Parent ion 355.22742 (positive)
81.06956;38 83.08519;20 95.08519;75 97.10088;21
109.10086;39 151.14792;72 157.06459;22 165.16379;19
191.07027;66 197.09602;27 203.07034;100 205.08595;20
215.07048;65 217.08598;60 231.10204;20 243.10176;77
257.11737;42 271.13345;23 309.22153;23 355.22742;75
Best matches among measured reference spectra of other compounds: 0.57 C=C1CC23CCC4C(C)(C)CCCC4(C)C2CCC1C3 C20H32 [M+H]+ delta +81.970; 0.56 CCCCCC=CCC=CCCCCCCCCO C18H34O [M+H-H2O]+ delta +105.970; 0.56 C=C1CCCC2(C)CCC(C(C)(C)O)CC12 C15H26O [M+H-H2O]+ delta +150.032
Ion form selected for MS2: [M+H-2H2O]+
Candidate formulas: C14H28F2N10O (-0.7 ppm), C23H34O5 (+1.7 ppm), C24H30N4O (-1.8 ppm), C16H32ClFN8 (-2.5 ppm), C18H35ClN4O3 (+3.9 ppm); 20 CHNOPSFCl formulas within 5 ppm
State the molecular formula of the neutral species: C23H34O5
Ion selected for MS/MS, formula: C23H31O3+
Chemotaxonomic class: Phenoxyacetic acid derivatives
What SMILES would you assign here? CCCCCC(O)CCC1C(O)CC2Cc3c(cccc3OCC(=O)O)CC21
Annotated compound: Treprostinil
Which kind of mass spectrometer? Orbitrap ID-X
CE: NCE 20
